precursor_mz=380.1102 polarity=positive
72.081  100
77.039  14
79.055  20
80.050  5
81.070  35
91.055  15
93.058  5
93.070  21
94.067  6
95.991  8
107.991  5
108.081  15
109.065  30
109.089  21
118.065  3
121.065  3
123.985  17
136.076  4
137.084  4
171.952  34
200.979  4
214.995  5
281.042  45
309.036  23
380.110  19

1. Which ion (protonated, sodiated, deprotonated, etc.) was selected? [M+H]+
2. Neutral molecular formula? C17H21N3O3S2
3. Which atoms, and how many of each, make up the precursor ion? C17H22N3O3S2+
4. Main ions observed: 281.042 C12H13N2O2S2+, 81.070 C6H9+, 72.081 C4H10N+
5. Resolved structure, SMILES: CN(C(=O)C1CC12CCN(S(=O)(=O)c1ccc(C#N)s1)CC2)C1CC1
6. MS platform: Bruker timsTOF Pro 2
7. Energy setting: stepped 20/40/60 eV
8. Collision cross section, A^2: 186.8
